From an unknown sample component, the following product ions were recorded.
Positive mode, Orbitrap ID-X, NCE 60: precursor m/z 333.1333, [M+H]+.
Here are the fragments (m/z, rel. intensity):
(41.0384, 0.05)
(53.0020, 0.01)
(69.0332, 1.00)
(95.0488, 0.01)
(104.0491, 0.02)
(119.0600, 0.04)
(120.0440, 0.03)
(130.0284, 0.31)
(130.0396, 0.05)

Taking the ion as [M+H]+, the neutral mass is 333.1333 - 1.0073 = 332.1260 Da.
Accurate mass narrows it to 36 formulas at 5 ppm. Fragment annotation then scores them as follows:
C14H16F4N4O 0.0 ppm, 100%
C12H13FN10O +0.7 ppm, 100%
C9H14F2N10O2 -2.7 ppm, 100%
C19H16N4O2 -3.9 ppm, 100%
Tied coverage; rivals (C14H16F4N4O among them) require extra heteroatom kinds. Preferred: C19H16N4O2, -3.9 ppm, RDBE 14.
Major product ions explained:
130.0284 C8H4NO+, loss of C11H13N3O
120.0440 C7H6NO+, loss of C12H11N3O
119.0600 C7H7N2+, loss of C12H10N2O2
69.0332 C4H5O+, loss of C15H12N4O
41.0384 C3H5+, loss of C16H12N4O2
The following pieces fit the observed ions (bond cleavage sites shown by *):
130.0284 *C(=O)c1cccc(C#N)c1
120.0440 *NC(=O)c1cccc(*)c1
Identified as n1c(-c2ccccc2)noc1CC(C)NC(=O)c1cccc(C#N)c1 (molecular formula C19H16N4O2).
